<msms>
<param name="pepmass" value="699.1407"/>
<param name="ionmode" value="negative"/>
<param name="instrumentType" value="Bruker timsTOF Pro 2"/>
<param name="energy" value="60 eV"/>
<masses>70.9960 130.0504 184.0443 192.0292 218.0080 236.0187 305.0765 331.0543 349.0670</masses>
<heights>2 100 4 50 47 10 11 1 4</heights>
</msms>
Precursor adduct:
[2M-H]-
Formula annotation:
C16H15FN2O4S
Present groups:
carboxylic acid, amide, benzene ring, morpholine, thiazole, aryl fluoride
Tentative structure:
C1(C(=O)O)COCCN1C(=O)Cc1csc(-c2cccc(F)c2)n1
